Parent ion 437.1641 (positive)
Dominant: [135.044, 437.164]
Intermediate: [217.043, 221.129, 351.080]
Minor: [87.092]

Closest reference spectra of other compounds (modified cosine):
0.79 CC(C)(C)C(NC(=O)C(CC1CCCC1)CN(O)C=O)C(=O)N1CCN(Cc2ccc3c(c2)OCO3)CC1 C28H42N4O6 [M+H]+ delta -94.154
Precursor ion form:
[M+H]+
Monoisotopic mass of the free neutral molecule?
436.1569
Possible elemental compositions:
C23H24N4O3S (-0.2 ppm), C16H34Cl2N2O5S (+0.6 ppm), C14H24N6O10 (+3.3 ppm), C16H35ClFN2O2PS2 (+4.2 ppm), C14H23F2N8O4P (+4.7 ppm); 106 CHNOPSFCl formulas within 5 ppm
What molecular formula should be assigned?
C23H24N4O3S
Diagnostic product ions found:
135.044 = methylenedioxybenzyl or methoxybenzoyl
SMILES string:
O=C(Cc1csc(Nc2ccccc2)n1)N1CCN(Cc2ccc3c(c2)OCO3)CC1
Which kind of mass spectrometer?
Orbitrap ID-X
Energy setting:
NCE 20
